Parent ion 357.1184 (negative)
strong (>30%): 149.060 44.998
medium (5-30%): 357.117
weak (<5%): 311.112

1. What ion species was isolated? [M+HCOO]-
2. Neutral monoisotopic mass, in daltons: 312.1209
3. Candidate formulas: C10H21ClN4O5 (+0.5 ppm), C15H20O7 (-2.3 ppm), C13H26Cl2N2S (+2.6 ppm), C13H20ClF3N2O (-4.6 ppm), C11H22ClFN4OS (+4.8 ppm); 21 CHNOPSFCl formulas within 5 ppm
4. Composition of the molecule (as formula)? C15H20O7
5. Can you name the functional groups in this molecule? ketone; alcohol; glycoside; benzene ring
6. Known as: Juniperoside III
7. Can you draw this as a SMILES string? CC(=O)c1c(C)cccc1OC1OC(CO)C(O)C(O)C1O
8. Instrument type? Orbitrap ID-X
9. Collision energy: 15% (normalized)
